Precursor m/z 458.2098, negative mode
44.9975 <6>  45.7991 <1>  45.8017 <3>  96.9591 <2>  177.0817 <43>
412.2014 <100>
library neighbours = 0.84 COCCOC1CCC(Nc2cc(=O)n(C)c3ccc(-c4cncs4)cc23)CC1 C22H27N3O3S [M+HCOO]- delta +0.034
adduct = [M+HCOO]-
formula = C23H28FN3O3
smiles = COc1ccc(C(NC(=O)NCCc2c[nH]c3ccc(F)cc23)C(C)C)cc1OC
name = 1-[1-(3,4-dimethoxyphenyl)-2-methylpropyl]-3-[2-(5-fluoro-1H-indol-3-yl)ethyl]urea
instrument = Orbitrap ID-X
collision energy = 20% (normalized)
